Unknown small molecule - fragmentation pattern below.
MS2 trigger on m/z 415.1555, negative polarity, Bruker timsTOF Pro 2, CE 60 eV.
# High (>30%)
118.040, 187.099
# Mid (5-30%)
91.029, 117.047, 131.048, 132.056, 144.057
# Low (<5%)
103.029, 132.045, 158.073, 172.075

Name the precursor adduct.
[M+HCOO]-
Neutral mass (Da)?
370.1576
Precursor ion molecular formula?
C19H23N6O3S-
Base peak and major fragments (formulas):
187.099 C10H11N4-; 144.057 C8H6N3-; 132.056 C7H6N3-; 118.040 C6H4N3-; 91.029 C5H3N2-
Assign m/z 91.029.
C5H3N2-
Loss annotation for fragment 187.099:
C9H12N2O3S
Molecular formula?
C18H22N6OS
What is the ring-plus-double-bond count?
11
What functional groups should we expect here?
aniline nitrogen; nitrile; urea; pyridine; piperazine; thiazole
Proposed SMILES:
Cc1cnc(C(C)CNC(=O)N2CCN(c3ccc(C#N)cn3)CC2)s1
Name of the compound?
4-(5-cyanopyridin-2-yl)-N-[2-(5-methyl-1,3-thiazol-2-yl)propyl]piperazine-1-carboxamide
